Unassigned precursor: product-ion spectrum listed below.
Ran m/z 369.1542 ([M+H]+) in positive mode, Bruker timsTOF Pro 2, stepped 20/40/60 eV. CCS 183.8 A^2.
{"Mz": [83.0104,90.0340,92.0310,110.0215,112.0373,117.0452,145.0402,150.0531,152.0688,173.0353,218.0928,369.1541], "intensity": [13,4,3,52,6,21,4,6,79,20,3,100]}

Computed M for [M+H]+: 369.1542 - 1.0073 = 368.1469
Accurate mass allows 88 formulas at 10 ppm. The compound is C17H19F3N4O2 (+2.5 ppm, 9 rings plus double bonds).
Fragments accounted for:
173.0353 C9H5N2O2+, loss of C8H15F3N2
152.0688 C6H9F3N+, loss of C11H11N3O2
117.0452 C7H5N2+, loss of C10H15F3N2O2
110.0215 C3H3F3N+, loss of C14H17N3O2
83.0104 C2H2F3+, loss of C15H18N4O2
Which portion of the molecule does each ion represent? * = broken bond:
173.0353 *C(=O)c1coc(-c2cccnc2)n1
152.0688 *C1CCN(CC(F)(F)F)C1
83.0104 *CC(F)(F)F
Structure: CCN(C(=O)c1coc(-c2cccnc2)n1)C1CCN(CC(F)(F)F)C1 (C17H19F3N4O2).
